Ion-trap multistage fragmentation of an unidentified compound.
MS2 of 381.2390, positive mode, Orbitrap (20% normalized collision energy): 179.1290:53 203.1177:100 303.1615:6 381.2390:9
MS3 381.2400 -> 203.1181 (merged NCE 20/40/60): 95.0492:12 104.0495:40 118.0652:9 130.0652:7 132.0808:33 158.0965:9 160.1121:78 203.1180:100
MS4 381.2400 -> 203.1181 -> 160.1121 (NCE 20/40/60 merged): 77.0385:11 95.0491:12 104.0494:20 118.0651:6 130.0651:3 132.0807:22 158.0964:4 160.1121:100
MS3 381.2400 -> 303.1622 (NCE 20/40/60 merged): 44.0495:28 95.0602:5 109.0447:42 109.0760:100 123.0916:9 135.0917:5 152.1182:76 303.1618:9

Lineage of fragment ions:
C21H29N6O+ -(C9H14N4)-> C12H15N2O+ -(CHNO)-> C11H14N+
adduct	[M+H]+
formula	C21H28N6O
smiles	N1(c2ccccc2)CCCC(NC(=O)N2CCN(c3ccnc(C)n3)CC2)C1
